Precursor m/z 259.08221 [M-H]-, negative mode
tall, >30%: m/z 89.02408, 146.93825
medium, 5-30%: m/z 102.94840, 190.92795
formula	C11H16O7
smiles	COC(=O)C1=CC(O)C(O)C(OC(C)C(=O)O)C1
instrument	Orbitrap ID-X
collision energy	NCE 20%
